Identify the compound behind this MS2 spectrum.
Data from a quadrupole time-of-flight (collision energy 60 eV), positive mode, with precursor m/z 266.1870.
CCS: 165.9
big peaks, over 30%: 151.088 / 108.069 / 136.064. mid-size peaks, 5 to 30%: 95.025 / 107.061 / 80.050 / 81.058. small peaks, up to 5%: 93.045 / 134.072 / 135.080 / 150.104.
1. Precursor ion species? [M+H]+
2. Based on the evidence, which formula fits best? C14H23N3O2
3. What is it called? 3-tert-butyl-N-[(1R,2S)-2-(methoxymethyl)cyclobutyl]-1H-pyrazole-5-carboxamide
4. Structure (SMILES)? C1(COC)CCC1NC(=O)c1cc(C(C)(C)C)n[nH]1
